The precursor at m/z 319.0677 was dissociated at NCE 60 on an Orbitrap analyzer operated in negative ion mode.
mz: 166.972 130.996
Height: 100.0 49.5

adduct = [M-H]-
candidate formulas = C16H17ClN2OS (-0.1 ppm), C8H19Cl2FN6S (-1.0 ppm), C13H12N4O6 (-2.2 ppm), C9H14ClFN8S (+4.7 ppm); 34 CHNOPSFCl formulas within 5 ppm
formula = C16H17ClN2OS
precursor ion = C16H16ClN2OS-
fragments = 166.972 C8H4ClS-; 130.996 C8H3S-
rdbe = 9
class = 1-benzothiophenes
smiles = O=C(NC1CN2CCC1CC2)c1cc2cccc(Cl)c2s1
name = Encenicline
